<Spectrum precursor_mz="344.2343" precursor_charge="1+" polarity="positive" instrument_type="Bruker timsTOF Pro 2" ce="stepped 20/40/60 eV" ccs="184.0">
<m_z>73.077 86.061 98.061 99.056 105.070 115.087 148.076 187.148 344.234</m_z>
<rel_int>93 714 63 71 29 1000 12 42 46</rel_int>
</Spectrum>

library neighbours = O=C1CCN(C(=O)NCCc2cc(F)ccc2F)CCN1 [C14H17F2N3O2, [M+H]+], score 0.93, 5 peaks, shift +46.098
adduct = [M+H]+
neutral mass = 343.2260
formula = C20H29N3O2
smiles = O=C1CCN(C(=O)NCCc2ccc(C3CCCCC3)cc2)CCN1
